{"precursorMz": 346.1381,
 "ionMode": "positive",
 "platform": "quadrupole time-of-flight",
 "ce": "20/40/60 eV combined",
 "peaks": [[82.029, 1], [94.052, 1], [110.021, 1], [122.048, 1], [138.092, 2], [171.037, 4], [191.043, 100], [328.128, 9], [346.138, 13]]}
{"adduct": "[M+H]+", "precursor_ion": "C15H19F3N3O3+", "fragments": "328.128 C15H17F3N3O2+, 191.043 C7H6F3N2O+, 171.037 C7H5F2N2O+", "neutral_losses": "H2O (water) to 328.128", "formula": "C15H18F3N3O3", "rdbe": "7", "smiles": "Cc1nn(CC(F)(F)F)cc1C(=O)N1CCC2(CC1)CC2C(=O)O", "name": "6-[3-methyl-1-(2,2,2-trifluoroethyl)-1H-pyrazole-4-carbonyl]-6-azaspiro[2.5]octane-1-carboxylic acid"}
